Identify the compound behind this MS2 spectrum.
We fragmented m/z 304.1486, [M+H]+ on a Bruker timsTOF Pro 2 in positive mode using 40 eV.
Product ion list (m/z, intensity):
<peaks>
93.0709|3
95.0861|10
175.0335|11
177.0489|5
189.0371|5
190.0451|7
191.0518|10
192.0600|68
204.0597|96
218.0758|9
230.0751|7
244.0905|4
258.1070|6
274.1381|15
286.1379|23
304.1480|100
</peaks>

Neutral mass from [M+H]+: 304.1486 - 1.0073 = 303.1413 Da.
Candidate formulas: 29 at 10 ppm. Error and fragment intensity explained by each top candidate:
C10H20F3N3O4 +2.4 ppm, 92%
C16H21N3OS +2.6 ppm, 99%
C15H23ClFNO2 +3.9 ppm, 92%
C13H19F2N3O3 +6.2 ppm, 94%
Highest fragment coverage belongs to C16H21N3OS, which deviates by +2.6 ppm and has RDBE 8.
So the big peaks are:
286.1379 C16H20N3S+, loss of water (H2O)
274.1381 C15H20N3S+, loss of formaldehyde (CH2O)
230.0751 C12H12N3S+, loss of C4H10O
218.0758 C11H12N3S+, loss of C5H10O
204.0597 C10H10N3S+, loss of C6H12O
192.0600 C9H10N3S+, loss of C7H12O
190.0451 C9H8N3S+, loss of C7H14O
175.0335 C9H7N2S+, loss of C7H15NO
95.0861 C7H11+, loss of C9H11N3OS
Substructure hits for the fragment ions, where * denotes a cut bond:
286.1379 *CCC1CCCCN1c1ncnc2sc3c(c12)CCC3
274.1381 *CC1CCCCN1c1ncnc2sc3c(c12)CCC3
230.0751 *CCCN(*)c1ncnc2sc3c(c12)CCC3
218.0758 *CCN(*)c1ncnc2sc3c(c12)CCC3
Identified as OCCC1CCCCN1c1ncnc2sc3c(c12)CCC3 (molecular formula C16H21N3OS).
